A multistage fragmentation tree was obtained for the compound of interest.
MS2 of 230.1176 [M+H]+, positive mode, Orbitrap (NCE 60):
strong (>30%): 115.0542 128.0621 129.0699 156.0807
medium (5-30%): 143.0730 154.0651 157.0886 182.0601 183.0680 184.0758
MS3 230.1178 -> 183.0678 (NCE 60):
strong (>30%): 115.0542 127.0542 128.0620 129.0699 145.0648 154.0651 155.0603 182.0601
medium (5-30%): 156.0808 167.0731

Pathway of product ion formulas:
C14H16NO2+ -(C2H7O)-> C12H9NO+
1. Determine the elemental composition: C14H15NO2
2. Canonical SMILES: CCn1cc(-c2ccccc2)c(C(=O)O)c1C
3. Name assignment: 1-Ethyl-2-methyl-4-phenyl-1H-pyrrole-3-carboxylic acid
